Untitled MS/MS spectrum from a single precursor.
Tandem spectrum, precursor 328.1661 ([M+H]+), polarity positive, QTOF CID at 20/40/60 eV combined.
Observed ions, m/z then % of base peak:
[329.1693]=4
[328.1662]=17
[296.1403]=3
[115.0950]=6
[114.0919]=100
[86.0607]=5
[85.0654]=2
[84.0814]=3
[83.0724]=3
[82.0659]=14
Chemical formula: C18H21N3O3
Top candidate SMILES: COC1CCN(Cc2nc(C(=O)N3Cc4ccccc4C3)co2)C1
